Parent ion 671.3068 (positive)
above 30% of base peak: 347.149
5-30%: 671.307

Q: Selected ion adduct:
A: [2M+Na]+
Q: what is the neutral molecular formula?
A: C18H20N4O2
Q: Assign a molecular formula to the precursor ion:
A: C36H40N8NaO4+
Q: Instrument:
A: Bruker timsTOF Pro 2
Q: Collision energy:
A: 20 eV
Q: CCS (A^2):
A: 288.0
